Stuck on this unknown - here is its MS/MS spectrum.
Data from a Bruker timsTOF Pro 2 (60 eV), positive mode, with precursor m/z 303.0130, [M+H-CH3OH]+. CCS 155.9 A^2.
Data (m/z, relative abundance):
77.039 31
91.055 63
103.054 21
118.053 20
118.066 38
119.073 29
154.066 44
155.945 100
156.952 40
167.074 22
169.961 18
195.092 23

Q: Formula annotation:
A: C15H15BrN2O2
Q: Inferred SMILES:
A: COC(C(=O)N(C)c1ccc(Br)cn1)c1ccccc1
